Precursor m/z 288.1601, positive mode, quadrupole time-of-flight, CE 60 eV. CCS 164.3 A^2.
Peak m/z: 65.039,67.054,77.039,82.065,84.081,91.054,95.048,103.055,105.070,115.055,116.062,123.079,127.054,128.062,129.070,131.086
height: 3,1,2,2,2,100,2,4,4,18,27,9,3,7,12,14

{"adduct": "[M+H]+", "fragments": "131.086 C10H11+; 129.070 C10H9+; 116.062 C9H8+; 115.055 C9H7+; 91.054 C7H7+", "formula": "C17H21NO3", "smiles": "Cc1ccccc1C1(C(=O)N2CCC(C)(C(=O)O)C2)CC1"}
